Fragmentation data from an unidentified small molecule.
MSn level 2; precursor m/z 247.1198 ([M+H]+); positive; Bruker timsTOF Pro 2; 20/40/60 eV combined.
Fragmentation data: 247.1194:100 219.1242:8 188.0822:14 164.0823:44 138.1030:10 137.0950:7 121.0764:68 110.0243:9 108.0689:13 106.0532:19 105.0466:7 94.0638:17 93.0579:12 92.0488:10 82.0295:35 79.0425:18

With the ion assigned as [M+H]+, the free molecule has mass 247.1198 - 1.0073 = 246.1125.
My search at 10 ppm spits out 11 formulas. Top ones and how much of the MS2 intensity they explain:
C9H15FN4O3 -1.2 ppm, 79%
C10H19N2O3P -3.3 ppm, 81%
C12H14N4O2 +3.4 ppm, 94%
Preferred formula C12H14N4O2 -- +3.4 ppm, RDBE 8, strongest fragment support.
Fragment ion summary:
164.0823 C8H10N3O+, loss of C4H5NO
121.0764 C7H9N2+, loss of C5H6N2O2
106.0532 C6H6N2+, loss of C6H9N2O2
82.0295 C4H4NO+, loss of C8H11N3O
79.0425 C5H5N+, loss of C7H10N3O2
Proposed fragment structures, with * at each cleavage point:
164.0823 *C(=O)Nc1cccc(N(C)C)n1
121.0764 *c1cccc(N(C)C)n1
82.0295 *c1cc(C)no1
79.0425 *c1cccc(*)n1
Verdict: Cc1cc(C(=O)Nc2cccc(N(C)C)n2)on1 (formula C12H14N4O2).
